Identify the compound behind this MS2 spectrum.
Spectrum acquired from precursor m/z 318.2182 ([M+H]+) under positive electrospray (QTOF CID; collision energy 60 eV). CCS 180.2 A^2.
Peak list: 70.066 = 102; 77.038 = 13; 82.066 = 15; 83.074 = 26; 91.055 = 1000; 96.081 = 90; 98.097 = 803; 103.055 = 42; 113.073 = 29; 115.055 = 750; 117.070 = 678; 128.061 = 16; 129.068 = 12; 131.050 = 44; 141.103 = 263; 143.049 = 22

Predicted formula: C18H27N3O2
Does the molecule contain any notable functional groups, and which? tertiary amine, urea, benzene ring, piperidine, morpholine
Best-matching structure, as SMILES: CN1CCC(NC(=O)N2CCOC(Cc3ccccc3)C2)CC1
